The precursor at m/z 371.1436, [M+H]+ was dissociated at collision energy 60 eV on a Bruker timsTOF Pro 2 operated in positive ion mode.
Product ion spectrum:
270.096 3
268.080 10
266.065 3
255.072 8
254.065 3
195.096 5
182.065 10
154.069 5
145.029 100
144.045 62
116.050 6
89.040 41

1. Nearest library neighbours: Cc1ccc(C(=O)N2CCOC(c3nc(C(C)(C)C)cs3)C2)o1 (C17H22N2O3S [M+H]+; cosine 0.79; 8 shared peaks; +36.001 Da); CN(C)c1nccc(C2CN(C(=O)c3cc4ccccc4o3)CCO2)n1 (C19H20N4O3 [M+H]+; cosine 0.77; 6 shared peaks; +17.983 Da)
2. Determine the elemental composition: C20H22N2O3S
3. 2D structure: CC(C)(C)c1csc(C2CN(C(=O)c3cc4ccccc4o3)CCO2)n1
4. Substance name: 4-(1-benzofuran-2-carbonyl)-2-(4-tert-butyl-1,3-thiazol-2-yl)morpholine
